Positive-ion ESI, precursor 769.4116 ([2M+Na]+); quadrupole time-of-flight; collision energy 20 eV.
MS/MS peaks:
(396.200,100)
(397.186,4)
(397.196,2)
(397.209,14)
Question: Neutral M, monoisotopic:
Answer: 373.2114
Question: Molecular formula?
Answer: C19H27N5O3
Question: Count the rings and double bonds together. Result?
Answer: 9
